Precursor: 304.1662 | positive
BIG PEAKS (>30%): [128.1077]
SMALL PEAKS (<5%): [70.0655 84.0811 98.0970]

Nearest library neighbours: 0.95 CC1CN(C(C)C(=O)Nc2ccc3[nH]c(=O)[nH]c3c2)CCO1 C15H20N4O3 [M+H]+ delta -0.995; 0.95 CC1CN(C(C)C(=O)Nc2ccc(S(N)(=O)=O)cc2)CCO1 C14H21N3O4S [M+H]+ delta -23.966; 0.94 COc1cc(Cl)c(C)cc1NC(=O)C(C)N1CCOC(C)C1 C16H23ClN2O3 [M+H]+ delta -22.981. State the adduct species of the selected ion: [M+H]+. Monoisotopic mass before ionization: 303.1583. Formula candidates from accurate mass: C8H23ClFN7O2 (+1.1 ppm), C13H22FN3O4 (-1.7 ppm), C16H21N3O3 (+2.1 ppm), C16H21F4N (-6.9 ppm); 20 CHNOPSFCl formulas within 10 ppm. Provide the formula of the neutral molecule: C16H21N3O3. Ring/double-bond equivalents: 8. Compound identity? 4-[2-(2-methylmorpholin-4-yl)propanoyl]-1,2,3,4-tetrahydroquinoxalin-2-one. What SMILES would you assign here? c12ccccc1N(C(=O)C(C)N1CCOC(C)C1)CC(=O)N2. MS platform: Bruker timsTOF Pro 2. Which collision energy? 40 eV. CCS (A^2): 171.3.
